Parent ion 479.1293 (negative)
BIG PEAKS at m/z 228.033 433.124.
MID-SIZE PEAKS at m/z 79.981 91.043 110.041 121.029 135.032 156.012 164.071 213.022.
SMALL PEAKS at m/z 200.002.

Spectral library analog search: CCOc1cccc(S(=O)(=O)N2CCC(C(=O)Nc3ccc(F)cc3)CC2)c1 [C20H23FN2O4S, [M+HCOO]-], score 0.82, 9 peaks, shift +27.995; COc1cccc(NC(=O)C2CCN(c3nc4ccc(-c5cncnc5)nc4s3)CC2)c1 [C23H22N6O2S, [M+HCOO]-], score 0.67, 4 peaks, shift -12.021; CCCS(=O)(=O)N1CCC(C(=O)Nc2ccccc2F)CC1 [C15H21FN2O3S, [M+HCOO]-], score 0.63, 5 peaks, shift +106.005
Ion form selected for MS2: [M+HCOO]-
Neutral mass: 434.1312
Formula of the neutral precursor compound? C21H23FN2O5S
Q: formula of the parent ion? C22H24FN2O7S-
Fragmentation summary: 433.124 C21H22FN2O5S-; 228.033 C9H10NO4S-; 213.022 C9H9O4S-; 156.012 C6H6NO2S-; 121.029 C7H5O2-
Neutral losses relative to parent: CH2O2 (formic acid from the adduct) to 433.124
Write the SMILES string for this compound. CCOC(=O)c1cccc(S(=O)(=O)N2CCC(C(=O)Nc3ccc(F)cc3)CC2)c1
Instrument: Orbitrap ID-X, MSn scans merged into one pseudo-MS2
CE: merged NCE 15/20/40/60
